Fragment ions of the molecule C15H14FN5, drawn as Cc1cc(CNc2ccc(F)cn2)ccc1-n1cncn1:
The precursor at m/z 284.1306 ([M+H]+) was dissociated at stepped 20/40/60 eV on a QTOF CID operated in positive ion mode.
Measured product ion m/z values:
High	91.0544 [C7H7+], 117.0577, 118.0654 [C8H8N+], 172.0877 [C10H10N3+]
Mid	116.0498 [C8H6N+], 125.0516 [C6H6FN2+], 145.0767, 284.1312 [C15H15FN5+]
Low	65.0386, 96.0245 [C5H3FN+], 160.0871 [C9H10N3+]
CCS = 167.6
